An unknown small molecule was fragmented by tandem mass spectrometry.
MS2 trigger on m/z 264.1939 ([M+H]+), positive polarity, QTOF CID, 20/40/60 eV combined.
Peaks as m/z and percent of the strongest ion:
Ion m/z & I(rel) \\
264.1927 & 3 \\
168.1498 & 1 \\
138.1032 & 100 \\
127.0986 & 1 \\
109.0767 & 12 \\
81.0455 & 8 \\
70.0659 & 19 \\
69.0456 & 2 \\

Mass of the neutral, [M+H]+ basis: 264.1939 - 1.0073 = 263.1866 Da
For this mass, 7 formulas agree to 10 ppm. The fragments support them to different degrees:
C12H21N7 +3.0 ppm, 100%
C16H25NO2 -7.2 ppm, 85%
C9H25N7S -9.8 ppm, 16%
The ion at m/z 109.0767 discriminates the candidates: C12H21N7 gives C6H9N2+, while C16H25NO2 offers no subformula.
We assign C12H21N7, which fits the MS/MS peaks best (+3.0 ppm; RDBE = 6).
Fragment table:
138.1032 C7H12N3+, loss of C5H10N4
109.0767 C6H9N2+, loss of C6H13N5
81.0455 C4H5N2+, loss of C8H17N5
70.0659 C4H8N+, loss of C8H14N6
Conclusion: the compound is c1cnn(CC(C)NCc2nnnn2CCCC)c1, formula C12H21N7.
